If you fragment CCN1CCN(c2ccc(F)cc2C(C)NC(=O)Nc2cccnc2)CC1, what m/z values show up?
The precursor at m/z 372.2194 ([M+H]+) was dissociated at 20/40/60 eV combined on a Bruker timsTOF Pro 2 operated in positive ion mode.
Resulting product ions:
mz,intensity,formula
121.040,100,C6H5N2O+
235.161,79,C14H20FN2+
372.220,34,C20H27FN5O+
178.104,18,C11H13FN+
252.188,16,C14H23FN3+
206.122,13,C12H15FN2+
278.167,12,C15H21FN3O+
84.082,11,C5H10N+
162.072,6,C10H9FN+
163.078,4,C10H10FN+
150.072,4,C9H9FN+
148.056,4,C9H7FN+
149.064,3,C9H8FN+
136.056,3,C8H7FN+
164.087,2,C10H11FN+
CCS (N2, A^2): 187.8
